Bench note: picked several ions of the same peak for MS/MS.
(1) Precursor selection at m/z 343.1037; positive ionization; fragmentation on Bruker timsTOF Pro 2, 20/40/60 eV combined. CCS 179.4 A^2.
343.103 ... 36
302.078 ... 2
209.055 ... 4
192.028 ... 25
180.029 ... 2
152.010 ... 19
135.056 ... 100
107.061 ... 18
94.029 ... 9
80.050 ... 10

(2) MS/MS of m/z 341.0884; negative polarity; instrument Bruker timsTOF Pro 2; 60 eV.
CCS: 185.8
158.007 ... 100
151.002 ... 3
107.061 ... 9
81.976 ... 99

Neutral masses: 342.0964 from 343.1037 as [M+H]+, 342.0957 from 341.0884 as [M-H]-.
Neutral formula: C17H15FN4OS
Annotated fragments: from the [M+H]+ precursor, 209.055 C10H10FN2S+, 192.028 C10H7FNS+, 135.056 C7H7N2O+, 107.061 C6H7N2+
Which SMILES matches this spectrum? Cc1ncc(C(=O)NCc2nc(-c3ccccc3F)cs2)c(C)n1
